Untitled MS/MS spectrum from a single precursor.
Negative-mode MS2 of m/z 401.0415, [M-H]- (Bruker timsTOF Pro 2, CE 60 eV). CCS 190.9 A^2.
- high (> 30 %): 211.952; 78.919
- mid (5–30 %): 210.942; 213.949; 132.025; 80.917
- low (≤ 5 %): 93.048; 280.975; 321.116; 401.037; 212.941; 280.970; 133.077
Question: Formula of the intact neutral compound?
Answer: C18H16BrFN4O
Question: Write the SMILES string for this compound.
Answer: O=C(c1cc2c(F)cc(Br)cc2[nH]1)N1CCC(c2cnccn2)CC1
